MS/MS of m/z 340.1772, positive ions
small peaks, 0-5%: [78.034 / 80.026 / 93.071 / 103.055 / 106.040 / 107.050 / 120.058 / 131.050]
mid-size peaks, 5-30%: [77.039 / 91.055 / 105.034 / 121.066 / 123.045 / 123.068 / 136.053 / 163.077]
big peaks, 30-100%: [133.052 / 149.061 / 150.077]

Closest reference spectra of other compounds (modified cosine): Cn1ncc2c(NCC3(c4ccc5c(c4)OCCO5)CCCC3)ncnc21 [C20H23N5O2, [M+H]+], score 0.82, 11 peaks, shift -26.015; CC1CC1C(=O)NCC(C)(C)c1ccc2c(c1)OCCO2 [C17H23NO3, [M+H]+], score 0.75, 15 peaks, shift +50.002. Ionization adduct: [M+H]+. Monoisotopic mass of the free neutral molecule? 339.1695. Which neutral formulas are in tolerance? C18H21N5O2 (+1.2 ppm), C14H29NO6S (-4.8 ppm), C13H21F4N5O (+5.0 ppm); 33 CHNOPSFCl formulas within 10 ppm. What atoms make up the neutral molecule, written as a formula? C18H21N5O2. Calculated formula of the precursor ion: C18H22N5O2+. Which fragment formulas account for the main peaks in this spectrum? 150.077 C6H8N5+, 149.061 C9H9O2+, 133.052 C6H5N4+. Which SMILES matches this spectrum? c1nc(NCC(C)(C)c2ccc3c(c2)OCCO3)c2cn(C)nc2n1. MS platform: Bruker timsTOF Pro 2. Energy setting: 60 eV. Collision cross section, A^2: 182.9.
